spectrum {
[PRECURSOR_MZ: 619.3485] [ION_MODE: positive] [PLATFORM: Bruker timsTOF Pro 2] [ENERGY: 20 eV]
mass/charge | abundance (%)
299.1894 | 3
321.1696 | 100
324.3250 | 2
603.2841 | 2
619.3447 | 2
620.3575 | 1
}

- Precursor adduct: [2M+Na]+
- neutral_monoisotopic_mass: 298.1794
- Proposed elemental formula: C17H22N4O
- Major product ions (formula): 321.1696 C17H22N4NaO+
